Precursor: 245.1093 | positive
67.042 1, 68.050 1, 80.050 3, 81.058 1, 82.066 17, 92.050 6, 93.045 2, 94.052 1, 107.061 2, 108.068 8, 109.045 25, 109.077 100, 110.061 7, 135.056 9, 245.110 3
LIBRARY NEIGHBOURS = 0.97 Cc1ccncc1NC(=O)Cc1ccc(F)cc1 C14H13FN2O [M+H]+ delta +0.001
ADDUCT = [M+H]+
NEUTRAL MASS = 244.1012
CANDIDATE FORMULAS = C14H13FN2O (+3.4 ppm), C14H16N2S (-5.7 ppm), C9H19F2O3P (-8.0 ppm), C10H19ClF2O2 (-8.8 ppm), C7H10F2N8 (+9.7 ppm); 14 CHNOPSFCl formulas within 10 ppm
FORMULA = C14H13FN2O
FRAGMENTS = 135.056 C7H7N2O+, 109.077 C6H9N2+, 109.045 C7H6F+, 108.068 C6H8N2+
DIAGNOSTIC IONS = 109.045 = fluorobenzyl
SMILES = Cc1ncccc1NC(=O)Cc1ccc(F)cc1
NAME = 2-(4-fluorophenyl)-N-(2-methylpyridin-3-yl)acetamide
INSTRUMENT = Bruker timsTOF Pro 2
COLLISION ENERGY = 40 eV
